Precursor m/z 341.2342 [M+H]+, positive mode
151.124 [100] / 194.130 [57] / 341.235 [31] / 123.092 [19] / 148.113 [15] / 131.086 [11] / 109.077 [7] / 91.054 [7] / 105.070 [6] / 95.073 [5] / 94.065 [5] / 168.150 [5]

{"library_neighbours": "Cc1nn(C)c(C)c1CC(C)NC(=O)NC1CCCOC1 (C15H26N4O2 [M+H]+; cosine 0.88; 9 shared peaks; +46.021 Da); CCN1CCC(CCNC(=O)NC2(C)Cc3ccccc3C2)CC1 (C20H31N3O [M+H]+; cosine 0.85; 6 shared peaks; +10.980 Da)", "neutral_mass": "340.2263", "formula": "C20H28N4O", "fragments": "194.130 C10H16N3O+; 151.124 C9H15N2+; 123.092 C7H11N2+", "diagnostic_ions": "91.054 = benzyl/tropylium", "smiles": "Cc1ccccc1C1CC1NC(=O)NC(C)Cc1c(C)nn(C)c1C", "name": "3-[2-(2-methylphenyl)cyclopropyl]-1-[1-(1,3,5-trimethyl-1H-pyrazol-4-yl)propan-2-yl]urea", "instrument": "Bruker timsTOF Pro 2", "collision_energy": "20/40/60 eV combined", "ccs": "185.4"}
